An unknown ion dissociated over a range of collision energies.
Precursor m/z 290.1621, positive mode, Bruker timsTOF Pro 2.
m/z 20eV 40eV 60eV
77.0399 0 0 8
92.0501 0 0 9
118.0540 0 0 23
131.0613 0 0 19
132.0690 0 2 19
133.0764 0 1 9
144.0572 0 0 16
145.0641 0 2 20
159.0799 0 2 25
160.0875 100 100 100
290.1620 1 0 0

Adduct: [M+H]+
Formula: C14H19N5O2
Smiles: Cc1nn(C)c2ncc(CN3CCOC(C(N)=O)C3)cc12
